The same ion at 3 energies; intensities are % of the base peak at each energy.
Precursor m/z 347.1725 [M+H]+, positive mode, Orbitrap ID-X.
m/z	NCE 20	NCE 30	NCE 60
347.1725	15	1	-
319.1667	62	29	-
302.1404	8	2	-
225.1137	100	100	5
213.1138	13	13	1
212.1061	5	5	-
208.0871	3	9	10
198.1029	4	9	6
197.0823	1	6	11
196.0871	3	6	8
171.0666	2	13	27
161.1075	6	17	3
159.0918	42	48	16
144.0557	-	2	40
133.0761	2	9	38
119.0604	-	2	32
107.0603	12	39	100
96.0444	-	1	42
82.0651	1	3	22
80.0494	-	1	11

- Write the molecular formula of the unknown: C18H18N8
- Report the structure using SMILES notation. c1ccc(NCC2CCN(c3nc4ccccc4n4nnnc34)C2)nc1
